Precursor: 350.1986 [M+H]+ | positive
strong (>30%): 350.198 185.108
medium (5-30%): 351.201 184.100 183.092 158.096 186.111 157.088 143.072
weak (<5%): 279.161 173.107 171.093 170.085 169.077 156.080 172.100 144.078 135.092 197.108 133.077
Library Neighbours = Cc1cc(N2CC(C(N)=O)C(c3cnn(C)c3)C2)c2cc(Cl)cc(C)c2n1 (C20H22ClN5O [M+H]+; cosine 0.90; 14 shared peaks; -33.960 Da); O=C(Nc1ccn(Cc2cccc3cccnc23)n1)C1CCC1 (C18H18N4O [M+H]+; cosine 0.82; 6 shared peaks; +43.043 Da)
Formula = C20H23N5O
Rdbe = 12
Smiles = Cc1nc2ccccc2c(N2CC(C(N)=O)C(c3cnn(C)c3)C2)c1C
Instrument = Bruker timsTOF Pro 2
Collision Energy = 20/40/60 eV combined
